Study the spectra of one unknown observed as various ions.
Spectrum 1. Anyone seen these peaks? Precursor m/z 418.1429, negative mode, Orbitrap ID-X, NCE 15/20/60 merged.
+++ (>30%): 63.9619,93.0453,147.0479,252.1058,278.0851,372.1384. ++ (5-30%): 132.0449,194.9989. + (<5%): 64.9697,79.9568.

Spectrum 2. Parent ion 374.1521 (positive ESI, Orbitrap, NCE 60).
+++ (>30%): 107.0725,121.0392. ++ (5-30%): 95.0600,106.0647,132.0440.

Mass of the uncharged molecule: 373.1447 from 418.1429 as [M+HCOO]-; 373.1448 from 374.1521 as [M+H]+.
1. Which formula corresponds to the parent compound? C19H23N3O3S
2. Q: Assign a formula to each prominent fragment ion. from the [M+H]+ precursor, 132.0440 C8H6NO+, 121.0392 C6H5N2O+, 107.0725 C7H9N+, 106.0647 C7H8N+, 95.0600 C5H7N2+
3. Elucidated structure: O=C(Nc1cccnc1)Nc1cccc(CS(=O)(=O)C2CCCCC2)c1
